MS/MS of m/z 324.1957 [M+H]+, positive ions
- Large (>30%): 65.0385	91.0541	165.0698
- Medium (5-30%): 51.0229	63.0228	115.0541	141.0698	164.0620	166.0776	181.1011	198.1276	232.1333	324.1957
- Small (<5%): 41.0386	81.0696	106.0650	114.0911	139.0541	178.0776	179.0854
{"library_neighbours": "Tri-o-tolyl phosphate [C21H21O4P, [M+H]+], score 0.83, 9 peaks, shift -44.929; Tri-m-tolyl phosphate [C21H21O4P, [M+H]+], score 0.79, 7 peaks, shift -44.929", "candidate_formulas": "C21H25NO2 (-0.3 ppm), C13H29N3O4S (+1.7 ppm), C14H25N7S (-2.4 ppm), C16H25F4NO (+3.7 ppm), C18H26FNO3 (-3.9 ppm); 12 CHNOPSFCl formulas within 5 ppm", "formula": "C21H25NO2", "precursor_ion": "C21H26NO2+", "fragments": "232.1333 C14H18NO2+, 198.1276 C14H16N+, 181.1011 C14H13+, 141.0698 C11H9+, 115.0541 C9H7+, 91.0541 C7H7+, 65.0385 C5H5+, 63.0228 C5H3+", "diagnostic_ions": "91.0541 = benzyl/tropylium", "rdbe": "10", "smiles": "O=C(O)C1CCC(N(Cc2ccccc2)Cc2ccccc2)CC1", "instrument": "Orbitrap ID-X, MSn scans merged into one pseudo-MS2", "collision_energy": "NCE 20/30/40/60 merged"}
